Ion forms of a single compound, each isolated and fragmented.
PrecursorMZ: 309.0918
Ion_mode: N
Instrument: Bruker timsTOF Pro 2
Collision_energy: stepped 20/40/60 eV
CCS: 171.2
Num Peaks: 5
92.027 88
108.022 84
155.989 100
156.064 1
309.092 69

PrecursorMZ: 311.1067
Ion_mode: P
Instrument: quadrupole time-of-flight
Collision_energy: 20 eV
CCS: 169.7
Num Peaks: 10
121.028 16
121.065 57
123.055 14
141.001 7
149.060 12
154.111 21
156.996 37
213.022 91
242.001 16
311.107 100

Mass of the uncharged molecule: 310.0991 from 309.0918 as [M-H]-; 310.0994 from 311.1067 as [M+H]+.
- Molecular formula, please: C14H18N2O4S
- Main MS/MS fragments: from the [M-H]- precursor, 155.989 C6H4O3S-, 92.027 C6H4O-
- Structural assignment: CC(c1nc(C(C)(C)C)no1)S(=O)(=O)c1ccc(O)cc1
- Substance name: 4-[1-(3-tert-butyl-1,2,4-oxadiazol-5-yl)ethanesulfonyl]phenol
